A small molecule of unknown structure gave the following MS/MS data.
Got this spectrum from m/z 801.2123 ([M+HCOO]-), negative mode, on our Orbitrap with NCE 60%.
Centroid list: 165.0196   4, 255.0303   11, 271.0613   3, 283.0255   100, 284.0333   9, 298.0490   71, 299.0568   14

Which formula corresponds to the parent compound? C33H40O20. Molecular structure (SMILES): c12cc(OC)cc(O)c1c(=O)c(OC1OC(CO)C(O)C(O)C1OC1OCC(O)(CO)C1O)c(-c1ccc(OC3OC(CO)C(O)C(O)C3O)cc1)o2. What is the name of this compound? Complanatoside b.
